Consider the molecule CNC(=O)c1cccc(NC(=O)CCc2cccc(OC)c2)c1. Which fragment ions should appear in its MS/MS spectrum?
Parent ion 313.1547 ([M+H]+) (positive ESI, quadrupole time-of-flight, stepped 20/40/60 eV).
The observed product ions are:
intense, over 30%: 121.065 [C8H9O+] 151.088 [C8H11N2O+] 282.114 [C17H16NO3+] | moderate, 5 to 30%: 91.055 [C7H7+] 94.066 [C6H8N+] 105.070 [C8H9+] 135.081 [C9H11O+] 313.156 [C18H21N2O3+]
